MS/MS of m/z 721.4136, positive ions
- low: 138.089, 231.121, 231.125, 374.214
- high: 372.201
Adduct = [2M+Na]+
Neutral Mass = 349.2114
Formula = C17H27N5O3
Fragments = 372.201 C17H27N5NaO3+
Name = 1-[1-(4-methyl-3-oxo-3,4-dihydropyrazin-2-yl)piperidin-4-yl]-3-[2-(oxolan-2-yl)ethyl]urea
Smiles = Cn1ccnc(N2CCC(NC(=O)NCCC3CCCO3)CC2)c1=O
Instrument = Bruker timsTOF Pro 2
Collision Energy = 60 eV
Ccs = 261.9
